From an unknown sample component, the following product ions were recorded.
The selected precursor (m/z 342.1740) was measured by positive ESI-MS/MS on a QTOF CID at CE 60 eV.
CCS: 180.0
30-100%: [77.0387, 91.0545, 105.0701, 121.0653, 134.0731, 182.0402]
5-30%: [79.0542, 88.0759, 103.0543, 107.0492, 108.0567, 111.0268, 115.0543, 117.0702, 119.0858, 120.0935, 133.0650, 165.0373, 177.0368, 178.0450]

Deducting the [M+H]+ adduct from the precursor gives 342.1740 - 1.0073 = 341.1667 Da.
Accurate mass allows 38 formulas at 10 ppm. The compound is C17H27NO4S (+1.9 ppm, 5 rings plus double bonds).
Main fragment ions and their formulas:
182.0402 C9H10O2S+, loss of C8H18NO2
165.0373 C9H9OS+, loss of C8H19NO3
120.0935 C9H12+, loss of C8H16NO4S
119.0858 C9H11+, loss of C8H17NO4S
91.0545 C7H7+, loss of C10H21NO4S; benzyl/tropylium
88.0759 C4H10NO+, loss of C13H18O3S
77.0387 C6H5+, loss of C11H23NO4S; phenyl
Which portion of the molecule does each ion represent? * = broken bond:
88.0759 *N1CCOCC1
The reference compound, CCCOc1cc(C)c(C(C)C)cc1S(=O)(=O)N1CCOCC1, has the formula C17H27NO4S.
